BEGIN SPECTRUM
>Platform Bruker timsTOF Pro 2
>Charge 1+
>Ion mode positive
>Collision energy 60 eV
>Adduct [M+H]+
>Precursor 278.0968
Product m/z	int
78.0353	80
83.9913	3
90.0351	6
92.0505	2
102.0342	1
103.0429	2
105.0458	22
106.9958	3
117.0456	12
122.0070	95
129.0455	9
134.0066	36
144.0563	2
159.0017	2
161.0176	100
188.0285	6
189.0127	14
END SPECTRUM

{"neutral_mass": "277.0885", "precursor_ion": "C13H16N3O2S+", "fragments": "189.0127 C9H5N2OS+, 161.0176 C8H5N2S+, 78.0353 C5H4N+", "formula": "C13H15N3O2S", "rdbe": "8", "groups": "amide, alcohol, pyridine, thiazole", "smiles": "CCC(CO)NC(=O)c1csc(-c2ccccn2)n1"}
